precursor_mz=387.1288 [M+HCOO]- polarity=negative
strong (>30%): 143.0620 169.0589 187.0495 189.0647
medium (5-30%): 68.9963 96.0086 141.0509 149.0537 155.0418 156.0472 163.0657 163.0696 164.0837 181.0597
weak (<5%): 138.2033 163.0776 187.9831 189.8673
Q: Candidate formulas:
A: C15H17F3N4O2 (+0.7 ppm), C11H19N8O3P (-3.4 ppm), C14H25Cl2FN2O2 (+8.4 ppm); 68 CHNOPSFCl formulas within 10 ppm
Q: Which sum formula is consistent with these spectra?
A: C15H17F3N4O2
Q: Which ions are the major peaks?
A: 189.0647 C8H8F3N2-, 187.0495 C8H6F3N2-, 155.0418 C7H5F2N2-, 143.0620 C9H7N2-, 68.9963 CF3-
Q: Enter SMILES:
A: Cc1cc(CNC(=O)Cn2nc(C(F)(F)F)c3c2CCCC3)on1
Q: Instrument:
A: Bruker timsTOF Pro 2
Q: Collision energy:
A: 60 eV
Q: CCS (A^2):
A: 187.8
